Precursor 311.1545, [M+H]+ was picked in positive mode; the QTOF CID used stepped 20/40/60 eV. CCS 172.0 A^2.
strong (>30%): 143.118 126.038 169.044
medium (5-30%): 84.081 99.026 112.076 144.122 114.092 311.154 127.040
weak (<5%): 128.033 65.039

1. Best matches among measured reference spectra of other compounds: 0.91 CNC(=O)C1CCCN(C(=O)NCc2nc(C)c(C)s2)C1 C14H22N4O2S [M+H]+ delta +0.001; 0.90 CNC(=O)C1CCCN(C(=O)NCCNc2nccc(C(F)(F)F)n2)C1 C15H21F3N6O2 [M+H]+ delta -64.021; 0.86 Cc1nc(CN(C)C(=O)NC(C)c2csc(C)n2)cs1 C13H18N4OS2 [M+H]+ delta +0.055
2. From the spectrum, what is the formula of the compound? C14H22N4O2S
3. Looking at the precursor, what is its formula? C14H23N4O2S+
4. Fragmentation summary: 169.044 C7H9N2OS+, 143.118 C7H15N2O+, 126.038 C6H8NS+, 112.076 C6H10NO+, 84.081 C5H10N+
5. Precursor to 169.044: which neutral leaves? C7H14N2O
6. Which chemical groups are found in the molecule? amide, urea, piperidine, thiazole
7. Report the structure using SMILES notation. CCc1cnc(CNC(=O)N2CCCC(C(=O)NC)C2)s1
